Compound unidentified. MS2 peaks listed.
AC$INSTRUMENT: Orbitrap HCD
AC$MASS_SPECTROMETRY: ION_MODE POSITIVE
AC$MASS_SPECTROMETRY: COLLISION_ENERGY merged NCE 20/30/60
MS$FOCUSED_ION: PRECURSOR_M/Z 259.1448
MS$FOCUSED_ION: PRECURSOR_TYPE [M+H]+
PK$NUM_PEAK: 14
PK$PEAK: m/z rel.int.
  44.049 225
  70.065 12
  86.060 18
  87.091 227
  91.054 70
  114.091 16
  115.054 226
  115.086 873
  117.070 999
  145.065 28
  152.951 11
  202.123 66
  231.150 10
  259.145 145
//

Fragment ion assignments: 117.070 C9H9+; 115.086 C5H11N2O+; 115.054 C9H7+; 87.091 C4H11N2+; 44.049 C2H6N+
Are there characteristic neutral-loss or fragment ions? 91.054 = benzyl/tropylium
What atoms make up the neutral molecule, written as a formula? C15H18N2O2
Ring/double-bond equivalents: 8
List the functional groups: amide, lactam, benzene ring
Identify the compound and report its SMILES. O=C1CN(C(=O)C2Cc3ccccc3C2)CCCN1
